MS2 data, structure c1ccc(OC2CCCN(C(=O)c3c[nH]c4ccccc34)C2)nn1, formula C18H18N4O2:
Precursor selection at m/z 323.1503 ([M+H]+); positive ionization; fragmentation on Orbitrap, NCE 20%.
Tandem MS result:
{"peaks": [[84.080, 100], [144.044, 10], [227.118, 36]]}
